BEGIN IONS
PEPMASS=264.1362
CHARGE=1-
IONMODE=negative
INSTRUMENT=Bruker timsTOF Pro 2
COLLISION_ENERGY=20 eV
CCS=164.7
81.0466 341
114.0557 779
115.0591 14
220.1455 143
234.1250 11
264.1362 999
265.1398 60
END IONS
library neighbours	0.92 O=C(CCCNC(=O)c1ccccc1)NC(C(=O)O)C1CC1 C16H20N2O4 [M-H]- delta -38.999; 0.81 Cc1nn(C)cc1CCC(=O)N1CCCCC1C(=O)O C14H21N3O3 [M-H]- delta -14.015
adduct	[M-H]-
neutral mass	265.1426
formula	C13H19N3O3
smiles	Cc1nccn1CCCC(=O)N1CCC(C(=O)O)C1
